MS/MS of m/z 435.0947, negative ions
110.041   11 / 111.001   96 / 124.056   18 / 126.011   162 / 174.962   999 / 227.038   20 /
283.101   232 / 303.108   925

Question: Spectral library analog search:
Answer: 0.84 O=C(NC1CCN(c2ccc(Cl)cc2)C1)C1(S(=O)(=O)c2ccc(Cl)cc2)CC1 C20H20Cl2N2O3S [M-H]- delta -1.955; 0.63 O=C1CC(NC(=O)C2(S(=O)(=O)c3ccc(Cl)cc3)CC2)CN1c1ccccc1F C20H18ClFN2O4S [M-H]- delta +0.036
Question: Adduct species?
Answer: [M-H]-
Question: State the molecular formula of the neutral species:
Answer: C21H22ClFN2O3S
Question: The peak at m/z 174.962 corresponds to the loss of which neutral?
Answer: C15H17FN2O
Question: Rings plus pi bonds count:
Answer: 11
Question: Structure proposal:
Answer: O=C(NC1CCCN(c2ccccc2F)C1)C1(S(=O)(=O)c2ccc(Cl)cc2)CC1
Question: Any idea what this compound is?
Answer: 1-(4-chlorobenzenesulfonyl)-N-[1-(2-fluorophenyl)piperidin-3-yl]cyclopropane-1-carboxamide
Question: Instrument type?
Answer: Bruker timsTOF Pro 2
Question: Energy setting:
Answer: 40 eV
Question: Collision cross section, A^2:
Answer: 199.2
